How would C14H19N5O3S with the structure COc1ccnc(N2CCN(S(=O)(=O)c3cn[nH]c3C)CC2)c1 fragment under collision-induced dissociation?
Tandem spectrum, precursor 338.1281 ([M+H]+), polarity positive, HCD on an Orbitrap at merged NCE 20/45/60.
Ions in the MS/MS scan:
338.1285 87% <C14H20N5O3S+>
163.0867 9% <C9H11N2O+>
151.0866 19% <C8H11N2O+>
149.0710 9% <C8H9N2O+>
137.0709 56% <C7H9N2O+>
126.0547 8%
125.0708 100% <C6H9N2O+>
124.0631 34% <C6H8N2O+>
